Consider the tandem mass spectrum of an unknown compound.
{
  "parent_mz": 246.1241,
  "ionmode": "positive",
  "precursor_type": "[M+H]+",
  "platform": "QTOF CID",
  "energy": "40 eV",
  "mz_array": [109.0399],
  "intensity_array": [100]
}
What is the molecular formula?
C13H15N3O2
What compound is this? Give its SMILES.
CCOc1cccc(NC(=O)c2cc(C)n[nH]2)c1
